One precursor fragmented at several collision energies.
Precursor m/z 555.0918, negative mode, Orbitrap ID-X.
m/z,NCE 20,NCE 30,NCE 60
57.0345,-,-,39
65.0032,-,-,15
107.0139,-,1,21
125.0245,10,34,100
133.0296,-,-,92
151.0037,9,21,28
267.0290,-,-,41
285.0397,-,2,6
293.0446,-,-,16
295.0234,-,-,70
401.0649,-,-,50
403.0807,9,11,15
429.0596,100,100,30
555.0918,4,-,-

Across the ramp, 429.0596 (C24H13O8-) is the base peak at the low end and 125.0245 (C6H5O3-) at the high end.
1. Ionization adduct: [M-H]-
2. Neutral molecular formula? C30H20O11
3. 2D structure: O=C1c2c(O)cc(O)cc2OC(c2ccc(O)c(O)c2)C1c1c(O)cc(O)c2c(=O)cc(-c3ccc(O)cc3)oc12
4. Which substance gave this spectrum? 3'-Hydroxy-Volkensiflavon
